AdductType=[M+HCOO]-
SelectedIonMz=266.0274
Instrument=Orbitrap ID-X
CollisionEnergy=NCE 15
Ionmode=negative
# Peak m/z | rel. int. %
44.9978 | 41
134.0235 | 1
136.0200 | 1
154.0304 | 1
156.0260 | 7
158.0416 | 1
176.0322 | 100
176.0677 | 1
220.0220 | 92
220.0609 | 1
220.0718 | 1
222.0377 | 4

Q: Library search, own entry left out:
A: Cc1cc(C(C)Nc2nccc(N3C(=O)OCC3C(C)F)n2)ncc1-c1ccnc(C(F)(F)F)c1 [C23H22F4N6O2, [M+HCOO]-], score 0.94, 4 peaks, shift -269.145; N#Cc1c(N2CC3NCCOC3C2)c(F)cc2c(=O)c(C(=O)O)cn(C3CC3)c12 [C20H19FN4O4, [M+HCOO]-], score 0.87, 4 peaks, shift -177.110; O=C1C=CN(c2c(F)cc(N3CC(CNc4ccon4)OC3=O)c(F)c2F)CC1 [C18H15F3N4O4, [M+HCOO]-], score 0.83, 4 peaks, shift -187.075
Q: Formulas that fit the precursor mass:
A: C6H11N3O2S2 (-0.3 ppm), C11H5F2NO2 (+1.6 ppm), C14H7NS (-3.3 ppm), C8H6F3NO3 (-3.5 ppm); 5 CHNOPSFCl formulas within 5 ppm
Q: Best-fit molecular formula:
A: C8H6F3NO3
Q: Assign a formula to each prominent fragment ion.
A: 222.0377 C8H7F3NO3-, 220.0220 C8H5F3NO3-, 176.0322 C7H5F3NO-, 156.0260 C7H4F2NO-, 44.9978 CHO2-
Q: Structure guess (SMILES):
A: O=C(O)c1cccn(CC(F)(F)F)c1=O
Q: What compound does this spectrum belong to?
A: 2-Oxo-1-(2,2,2-trifluoroethyl)-1,2-dihydropyridine-3-carboxylic acid
